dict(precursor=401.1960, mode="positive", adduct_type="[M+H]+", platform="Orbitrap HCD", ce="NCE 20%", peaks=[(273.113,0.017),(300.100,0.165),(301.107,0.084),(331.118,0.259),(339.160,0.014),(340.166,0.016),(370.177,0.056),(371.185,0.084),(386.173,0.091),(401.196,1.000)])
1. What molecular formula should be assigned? C23H28O6
2. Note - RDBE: 10
3. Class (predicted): Hydrolyzable tannins
4. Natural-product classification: Shikimates and Phenylpropanoids / Lignans / Dibenzocyclooctadienes lignans
5. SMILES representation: COc1cc2c(c(OC)c1OC)-c1c(cc3c(c1OC)OCO3)CC(C)C(C)C2
6. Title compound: Schisandrin B
